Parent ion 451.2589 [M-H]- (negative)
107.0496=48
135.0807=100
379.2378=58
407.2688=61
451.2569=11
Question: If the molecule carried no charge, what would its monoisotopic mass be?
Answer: 452.2675
Question: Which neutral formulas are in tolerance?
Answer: C27H36N2O4 (-2.9 ppm), C19H38ClFN6O3 (-3.6 ppm), C23H40N4OS2 (+4.0 ppm), C15H36N10O4S (+4.4 ppm); 45 CHNOPSFCl formulas within 5 ppm
Question: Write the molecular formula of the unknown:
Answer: C27H36N2O4
Question: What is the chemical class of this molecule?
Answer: Piperidines / Phenylpiperidines
Question: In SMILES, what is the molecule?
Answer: CCOc1cc(CC(=O)NC(CC(C)C)c2ccccc2N2CCCCC2)ccc1C(=O)O
Question: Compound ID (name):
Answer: Repaglinide
Question: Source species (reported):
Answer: Salvia regla
Question: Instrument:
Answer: Orbitrap ID-X
Question: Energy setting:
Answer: NCE 20%
